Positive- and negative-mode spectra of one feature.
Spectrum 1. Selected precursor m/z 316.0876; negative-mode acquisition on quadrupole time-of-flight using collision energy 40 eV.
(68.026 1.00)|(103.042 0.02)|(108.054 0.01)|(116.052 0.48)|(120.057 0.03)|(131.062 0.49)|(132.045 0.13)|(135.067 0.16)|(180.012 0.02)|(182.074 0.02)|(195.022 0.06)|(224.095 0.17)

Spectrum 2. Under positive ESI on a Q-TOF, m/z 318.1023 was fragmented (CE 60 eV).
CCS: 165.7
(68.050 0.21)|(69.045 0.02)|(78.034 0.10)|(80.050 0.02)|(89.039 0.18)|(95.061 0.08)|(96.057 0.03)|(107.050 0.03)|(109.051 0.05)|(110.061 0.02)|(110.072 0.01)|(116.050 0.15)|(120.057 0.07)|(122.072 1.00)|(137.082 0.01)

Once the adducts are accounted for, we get 317.0949 from 316.0876 as [M-H]-, 317.0950 from 318.1023 as [M+H]+.
Question: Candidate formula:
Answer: C14H15N5O2S
Question: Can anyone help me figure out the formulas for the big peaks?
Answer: from the [M+H]+ precursor, 122.072 C6H8N3+; 116.050 C8H6N+; 95.061 C5H7N2+; 89.039 C7H5+; 68.050 C4H6N+
Question: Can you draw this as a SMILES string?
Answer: n1cnc2n1CCCC2NS(=O)(=O)c1cccc(C)c1C#N
